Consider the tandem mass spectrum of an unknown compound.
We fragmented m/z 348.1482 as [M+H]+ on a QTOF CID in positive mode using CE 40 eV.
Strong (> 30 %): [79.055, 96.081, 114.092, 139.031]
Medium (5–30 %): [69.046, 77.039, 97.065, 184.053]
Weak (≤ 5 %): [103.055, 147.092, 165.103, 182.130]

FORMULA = C18H22ClN3O2
SMILES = Cc1ccc(CC(=O)NC2CC(Cn3cccn3)CC2O)c(Cl)c1
